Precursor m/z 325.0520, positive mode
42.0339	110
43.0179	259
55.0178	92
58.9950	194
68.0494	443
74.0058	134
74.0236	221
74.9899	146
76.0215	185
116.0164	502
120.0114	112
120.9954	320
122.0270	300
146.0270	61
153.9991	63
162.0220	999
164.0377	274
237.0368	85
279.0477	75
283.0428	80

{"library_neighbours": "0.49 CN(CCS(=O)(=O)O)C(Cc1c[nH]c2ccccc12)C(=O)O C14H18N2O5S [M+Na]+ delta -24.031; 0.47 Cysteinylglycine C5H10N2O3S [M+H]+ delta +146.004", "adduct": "[M+H]+", "formula": "C10H16N2O6S2", "fragments": "162.0220 C5H8NO3S+; 116.0164 C4H6NOS+; 68.0494 C4H6N+", "class": "Amino acids, peptides, and analogues", "smiles": "CC(=O)NC(CSSCC(NC(C)=O)C(=O)O)C(=O)O", "name": "N,N'-Diacetyl-L-cystine", "instrument": "Orbitrap ID-X, MSn scans merged into one pseudo-MS2", "collision_energy": "stepped or merged NCE 20/30/40/60"}
